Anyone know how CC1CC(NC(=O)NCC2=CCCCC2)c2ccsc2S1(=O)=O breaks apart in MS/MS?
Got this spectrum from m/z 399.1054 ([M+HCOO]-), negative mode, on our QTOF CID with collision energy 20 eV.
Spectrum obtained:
m/z=353.1005; I=100
m/z=152.0539; I=24
m/z=289.1382; I=21
m/z=241.9951; I=7
m/z=399.1043; I=4
Collision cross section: 194.0
